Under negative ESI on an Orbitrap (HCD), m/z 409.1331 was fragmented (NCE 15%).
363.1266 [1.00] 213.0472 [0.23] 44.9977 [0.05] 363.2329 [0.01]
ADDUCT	[M+HCOO]-
CANDIDATE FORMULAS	C16H26Cl2F4 (+0.4 ppm), C17H18F2N4O3 (+0.5 ppm), C13H25N4O4PS (+4.1 ppm); 49 CHNOPSFCl formulas within 5 ppm
FORMULA	C17H18F2N4O3
FRAGMENTS	363.1266 C17H17F2N4O3-
GROUPS	amide, benzene ring, piperidine, aryl fluoride
SMILES	Cc1noc(C2CCCN(C(=O)CNC(=O)c3ccc(F)c(F)c3)C2)n1
